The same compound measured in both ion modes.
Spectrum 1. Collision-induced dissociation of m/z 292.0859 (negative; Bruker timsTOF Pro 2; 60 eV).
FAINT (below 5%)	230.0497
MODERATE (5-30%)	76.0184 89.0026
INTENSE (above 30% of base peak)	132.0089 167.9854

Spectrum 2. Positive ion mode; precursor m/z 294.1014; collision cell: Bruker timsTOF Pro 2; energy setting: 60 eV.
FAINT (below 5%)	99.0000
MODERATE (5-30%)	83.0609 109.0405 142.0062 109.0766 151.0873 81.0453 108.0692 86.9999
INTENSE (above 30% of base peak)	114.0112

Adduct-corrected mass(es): 293.0932 from 292.0859 as [M-H]-, 293.0941 from 294.1014 as [M+H]+.
Composition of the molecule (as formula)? C14H16ClN3O2
Which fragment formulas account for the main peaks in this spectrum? from the [M-H]- precursor, 167.9854 C7H3ClNO2-; 132.0089 C7H2NO2-; 89.0026 C6HO-; 76.0184 C5H2N-
Any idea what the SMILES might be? Cn1nc(C(C)C)cc1C(=O)Nc1ccc(Cl)cc1O
